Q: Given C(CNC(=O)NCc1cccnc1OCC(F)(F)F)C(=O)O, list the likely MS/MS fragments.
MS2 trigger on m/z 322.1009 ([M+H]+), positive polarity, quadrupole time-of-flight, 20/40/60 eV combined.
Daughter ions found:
mass_to_charge = { 233.0537, 190.0478, 90.0551, 92.0495, 304.0909, 322.1017, 162.0530, 95.0369 };
RelativeIntensity = { 100, 62, 60, 26, 26, 8, 7, 6 };
ion = ["C9H8F3N2O2+", "C8H7F3NO+", "C3H8NO2+", "C6H6N+", "C12H13F3N3O3+", "C12H15F3N3O4+", "C7H7F3N+", "C5H5NO+"]
CCS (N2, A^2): 163.4
